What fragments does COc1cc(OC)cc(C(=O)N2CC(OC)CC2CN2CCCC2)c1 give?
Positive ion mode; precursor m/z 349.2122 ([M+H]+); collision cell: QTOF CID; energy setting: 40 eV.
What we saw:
**DOMINANT (over 30%)** 165.055	278.140
**INTERMEDIATE (5 to 30%)** 137.061
**MINOR (up to 5%)** 122.037	178.087	246.113
